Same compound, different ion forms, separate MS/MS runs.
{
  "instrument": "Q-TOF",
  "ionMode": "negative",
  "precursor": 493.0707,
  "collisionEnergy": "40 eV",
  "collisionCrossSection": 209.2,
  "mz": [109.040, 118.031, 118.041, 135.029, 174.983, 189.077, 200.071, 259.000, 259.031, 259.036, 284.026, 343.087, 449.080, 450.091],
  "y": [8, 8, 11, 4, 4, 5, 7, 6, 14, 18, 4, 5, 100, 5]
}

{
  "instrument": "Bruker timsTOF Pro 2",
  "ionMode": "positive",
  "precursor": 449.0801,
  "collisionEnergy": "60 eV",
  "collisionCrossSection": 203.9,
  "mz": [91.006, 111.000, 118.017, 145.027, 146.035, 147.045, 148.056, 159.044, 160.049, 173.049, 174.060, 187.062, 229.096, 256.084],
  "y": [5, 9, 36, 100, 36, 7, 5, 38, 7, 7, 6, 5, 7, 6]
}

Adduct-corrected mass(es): 448.0725 from 493.0707 as [M+HCOO]-; 448.0728 from 449.0801 as [M+H]+.
FORMULA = C18H17ClN6O4S
FRAGMENTS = from the [M+H]+ precursor, 256.084 C12H10N5O2+, 187.062 C9H7N4O+, 111.000 C6H4Cl+
SMILES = NC(=O)c1cnn2c(C(=O)N3CCN(S(=O)(=O)c4ccccc4Cl)CC3)ccnc12
NAME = 7-[4-(2-chlorobenzenesulfonyl)piperazine-1-carbonyl]pyrazolo[1,5-a]pyrimidine-3-carboxamide
